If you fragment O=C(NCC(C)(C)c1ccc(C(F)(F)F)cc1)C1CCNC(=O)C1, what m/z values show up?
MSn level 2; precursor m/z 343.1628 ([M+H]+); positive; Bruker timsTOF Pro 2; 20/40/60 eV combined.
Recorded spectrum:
98.060   21 = C5H8NO+; 109.045   4 = C7H6F+; 126.055   58 = C6H8NO2+; 131.086   5 = C10H11+
155.082   22 = C7H11N2O2+; 159.042   22; 283.144   21 = C17H19N2O2+; 303.151   6 = C17H20FN2O2+
323.157   100 = C17H21F2N2O2+; 343.163   15 = C17H22F3N2O2+
Collision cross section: 171.1
